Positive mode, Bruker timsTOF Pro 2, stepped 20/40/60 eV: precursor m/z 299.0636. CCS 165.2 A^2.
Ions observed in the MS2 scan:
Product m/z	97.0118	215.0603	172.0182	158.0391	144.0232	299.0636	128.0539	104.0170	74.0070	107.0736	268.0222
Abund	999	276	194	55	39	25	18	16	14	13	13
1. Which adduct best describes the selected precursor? [M+H]+
2. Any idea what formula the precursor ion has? C11H15N4O2S2+
3. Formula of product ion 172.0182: C5H6N3O2S+
4. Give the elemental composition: C11H14N4O2S2
5. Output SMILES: CN(Cc1cccs1)C(=O)CSc1n[nH]c(=O)n1C
